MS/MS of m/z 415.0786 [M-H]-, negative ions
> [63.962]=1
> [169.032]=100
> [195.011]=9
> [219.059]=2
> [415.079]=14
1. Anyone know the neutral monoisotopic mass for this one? 416.0864
2. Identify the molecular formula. C20H20N2O4S2
3. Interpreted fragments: 195.011 C9H7O3S-; 169.032 C8H9O2S-
4. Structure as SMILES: COc1ccc(-c2nc(NC(=O)CS(=O)(=O)c3ccc(C)cc3)sc2C)cc1
5. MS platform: Orbitrap ID-X
6. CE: 20% (normalized)
